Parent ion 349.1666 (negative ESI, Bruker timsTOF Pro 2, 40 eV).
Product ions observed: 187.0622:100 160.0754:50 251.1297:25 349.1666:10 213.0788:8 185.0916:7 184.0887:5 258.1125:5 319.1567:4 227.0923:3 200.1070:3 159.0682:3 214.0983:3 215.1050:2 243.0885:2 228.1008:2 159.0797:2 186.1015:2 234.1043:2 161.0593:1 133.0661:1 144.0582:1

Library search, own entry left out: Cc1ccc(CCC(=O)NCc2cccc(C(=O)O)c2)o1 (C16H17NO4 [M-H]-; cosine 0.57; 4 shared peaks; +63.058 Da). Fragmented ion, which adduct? [M-H]-. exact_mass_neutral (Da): 350.1743. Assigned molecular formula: C20H22N4O2. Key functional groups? amide, benzene ring, pyrimidine. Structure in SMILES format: Cc1c(C)n(Cc2ccccc2)c2ncnc(NC(=O)C3CCOC3)c12.
